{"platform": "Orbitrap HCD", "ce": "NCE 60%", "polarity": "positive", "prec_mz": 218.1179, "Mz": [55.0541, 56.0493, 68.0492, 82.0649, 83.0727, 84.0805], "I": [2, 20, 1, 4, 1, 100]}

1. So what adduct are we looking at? [M+H]+
2. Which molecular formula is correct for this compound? C13H15NO2
3. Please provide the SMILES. O=C1C=C2C=CC3CC2(O1)C1CCCCN31
